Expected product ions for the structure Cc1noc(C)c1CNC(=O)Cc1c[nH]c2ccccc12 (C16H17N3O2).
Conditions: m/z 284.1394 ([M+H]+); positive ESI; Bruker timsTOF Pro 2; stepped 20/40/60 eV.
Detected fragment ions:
68.0501 (8, C4H6N+), 98.0605 (34, C5H8NO+), 110.0606 (22, C6H8NO+), 128.0468 (4), 130.0651 (100, C9H8N+), 132.0806 (4, C9H10N+), 158.0594 (5, C10H8NO+), 159.0921 (20, C10H11N2+), 170.0598 (6, C11H8NO+), 175.0869 (6, C10H11N2O+), 187.0866 (22, C11H11N2O+)
